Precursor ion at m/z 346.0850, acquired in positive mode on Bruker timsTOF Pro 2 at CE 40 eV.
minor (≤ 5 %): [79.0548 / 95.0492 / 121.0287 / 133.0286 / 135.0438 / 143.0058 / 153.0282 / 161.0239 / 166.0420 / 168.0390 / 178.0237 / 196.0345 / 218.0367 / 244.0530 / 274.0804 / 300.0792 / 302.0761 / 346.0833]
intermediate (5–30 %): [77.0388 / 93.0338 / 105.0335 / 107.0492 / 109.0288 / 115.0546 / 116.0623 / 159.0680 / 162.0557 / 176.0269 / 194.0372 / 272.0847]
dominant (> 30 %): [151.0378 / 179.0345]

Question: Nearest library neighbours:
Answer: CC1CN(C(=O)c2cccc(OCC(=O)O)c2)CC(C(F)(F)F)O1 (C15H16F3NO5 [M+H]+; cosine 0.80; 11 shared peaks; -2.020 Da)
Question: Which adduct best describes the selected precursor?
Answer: [M+H]+
Question: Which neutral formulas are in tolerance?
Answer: C19H12ClN5 (-1.2 ppm), C10H14F3N3O7 (-1.9 ppm), C18H16ClNO4 (+2.7 ppm); 95 CHNOPSFCl formulas within 10 ppm
Question: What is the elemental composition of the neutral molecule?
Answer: C18H16ClNO4
Question: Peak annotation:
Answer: 194.0372 C10H9ClNO+, 179.0345 C9H7O4+, 176.0269 C10H7ClN+, 159.0680 C10H9NO+, 151.0378 C8H7O3+, 116.0623 C9H8+, 115.0546 C9H7+, 93.0338 C6H5O+
Question: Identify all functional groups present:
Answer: carboxylic acid; amide; benzene ring; aryl chloride
Question: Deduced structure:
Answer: c1ccc(OCC(=O)O)cc1C(=O)N1CCc2c(Cl)cccc2C1
